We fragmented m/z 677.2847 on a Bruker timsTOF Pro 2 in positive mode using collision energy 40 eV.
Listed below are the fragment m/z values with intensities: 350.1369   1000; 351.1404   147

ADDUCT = [2M+Na]+
FORMULA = C19H21NO4
FRAGMENTS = 350.1369 C19H21NNaO4+
